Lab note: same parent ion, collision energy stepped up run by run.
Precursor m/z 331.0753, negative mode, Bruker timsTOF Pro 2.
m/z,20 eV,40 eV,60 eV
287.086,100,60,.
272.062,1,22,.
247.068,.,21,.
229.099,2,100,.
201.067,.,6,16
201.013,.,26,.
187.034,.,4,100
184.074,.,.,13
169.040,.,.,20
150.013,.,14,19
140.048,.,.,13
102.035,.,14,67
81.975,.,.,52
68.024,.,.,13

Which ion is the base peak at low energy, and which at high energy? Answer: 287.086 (C15H15N2O2S-) and 187.034 (C10H7N2S-), respectively.
- What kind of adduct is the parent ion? [M-H]-
- Main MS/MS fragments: 287.086 C15H15N2O2S-; 272.062 C14H12N2O2S-; 187.034 C10H7N2S-; 102.035 C7H4N-; 81.975 C3NS-
- What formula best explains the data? C16H16N2O4S
- What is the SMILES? c1(CNC(=O)C2CCCO2)cccc(-c2nc(C(=O)O)cs2)c1
